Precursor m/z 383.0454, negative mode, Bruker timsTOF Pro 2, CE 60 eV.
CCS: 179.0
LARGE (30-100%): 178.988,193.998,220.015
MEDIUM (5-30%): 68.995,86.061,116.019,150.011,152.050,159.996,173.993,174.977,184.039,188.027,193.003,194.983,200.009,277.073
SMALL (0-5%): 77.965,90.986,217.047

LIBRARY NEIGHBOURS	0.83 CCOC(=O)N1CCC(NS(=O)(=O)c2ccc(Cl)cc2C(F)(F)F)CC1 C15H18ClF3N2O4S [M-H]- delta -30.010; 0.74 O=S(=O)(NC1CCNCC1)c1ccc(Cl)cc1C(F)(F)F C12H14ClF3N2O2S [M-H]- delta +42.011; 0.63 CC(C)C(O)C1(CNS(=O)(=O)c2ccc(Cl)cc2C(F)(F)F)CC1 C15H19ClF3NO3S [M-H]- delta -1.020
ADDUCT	[M-H]-
FORMULA	C14H16ClF3N2O3S
FRAGMENTS	178.988 C7H3ClF3-; 90.986 C2H3O2S-; 86.061 C4H8NO-; 77.965 NO2S-; 68.995 CF3-
RDBE	6
SMILES	CC(=O)N1CCC(NS(=O)(=O)c2ccc(Cl)cc2C(F)(F)F)CC1
